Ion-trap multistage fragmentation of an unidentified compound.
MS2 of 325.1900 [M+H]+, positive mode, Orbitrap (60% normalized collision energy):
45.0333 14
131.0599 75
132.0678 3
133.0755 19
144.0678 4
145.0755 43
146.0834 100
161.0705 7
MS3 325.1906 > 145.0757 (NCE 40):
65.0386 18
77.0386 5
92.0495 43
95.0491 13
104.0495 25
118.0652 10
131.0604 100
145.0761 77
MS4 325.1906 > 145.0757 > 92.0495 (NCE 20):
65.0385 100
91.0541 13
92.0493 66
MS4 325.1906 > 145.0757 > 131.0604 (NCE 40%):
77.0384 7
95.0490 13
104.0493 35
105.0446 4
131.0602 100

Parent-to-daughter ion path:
C20H25N2O2+ -(C11H16O2)-> C9H9N2+ -(C3H3N)-> C6H6N+
C20H25N2O2+ -(C11H16O2)-> C9H9N2+ -(CH2)-> C8H7N2+
Based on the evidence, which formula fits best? C20H24N2O2
Can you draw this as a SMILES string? COCn1c(COc2cc(C)ccc2C(C)C)nc2ccccc21
